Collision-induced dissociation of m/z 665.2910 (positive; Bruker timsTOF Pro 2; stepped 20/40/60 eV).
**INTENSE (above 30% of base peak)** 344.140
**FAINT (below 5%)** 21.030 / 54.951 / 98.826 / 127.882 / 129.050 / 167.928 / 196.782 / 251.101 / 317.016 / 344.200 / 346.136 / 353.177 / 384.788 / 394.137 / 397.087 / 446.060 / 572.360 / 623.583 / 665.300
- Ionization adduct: [2M+Na]+
- What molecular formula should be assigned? C16H23N3O2S
- Best-matching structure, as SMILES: C=CCC1(CSc2nnc(CN3CCCC3=O)o2)CCCC1
